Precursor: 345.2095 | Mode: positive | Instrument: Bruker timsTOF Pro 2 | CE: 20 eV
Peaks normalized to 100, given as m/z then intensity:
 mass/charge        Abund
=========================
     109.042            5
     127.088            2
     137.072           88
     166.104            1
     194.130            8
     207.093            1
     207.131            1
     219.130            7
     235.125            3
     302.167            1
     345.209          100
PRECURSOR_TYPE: [M+H]+. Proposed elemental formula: C19H25FN4O. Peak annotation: 219.130 C13H16FN2+, 194.130 C10H16N3O+, 137.072 C7H9N2O+. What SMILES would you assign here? CCn1ncc(C(=O)N2CCCN(Cc3ccc(F)cc3)CC2)c1C.
